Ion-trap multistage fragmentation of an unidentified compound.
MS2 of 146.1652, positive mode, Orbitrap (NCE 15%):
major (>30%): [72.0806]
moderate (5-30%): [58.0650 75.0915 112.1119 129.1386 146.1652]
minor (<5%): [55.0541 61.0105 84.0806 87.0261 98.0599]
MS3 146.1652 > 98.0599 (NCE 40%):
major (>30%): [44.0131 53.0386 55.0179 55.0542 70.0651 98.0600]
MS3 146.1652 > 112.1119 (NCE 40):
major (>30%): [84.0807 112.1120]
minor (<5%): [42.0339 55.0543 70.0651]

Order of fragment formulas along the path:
C7H20N3+ -(H6N2)-> C7H14N+
1. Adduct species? [M+H]+
2. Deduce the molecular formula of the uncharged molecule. C7H19N3
3. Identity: spermidine
4. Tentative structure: NCCCCNCCCN
5. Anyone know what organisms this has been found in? Vicia faba, Nicotiana tabacum, Senecio vulgaris and 12 more
